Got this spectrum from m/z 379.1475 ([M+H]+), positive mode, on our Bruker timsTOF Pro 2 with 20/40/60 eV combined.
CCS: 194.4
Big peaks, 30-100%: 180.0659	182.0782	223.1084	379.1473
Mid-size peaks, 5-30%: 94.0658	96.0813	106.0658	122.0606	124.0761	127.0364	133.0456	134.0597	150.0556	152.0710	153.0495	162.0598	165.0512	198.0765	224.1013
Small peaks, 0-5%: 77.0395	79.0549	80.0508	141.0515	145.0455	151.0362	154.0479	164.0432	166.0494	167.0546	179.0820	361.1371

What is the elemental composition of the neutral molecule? C19H20F2N2O4. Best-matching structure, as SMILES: O=C(c1coc(C2CCOCC2)n1)N1CCOC(c2ccc(F)c(F)c2)C1. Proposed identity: 2-(3,4-difluorophenyl)-4-[2-(oxan-4-yl)-1,3-oxazole-4-carbonyl]morpholine.
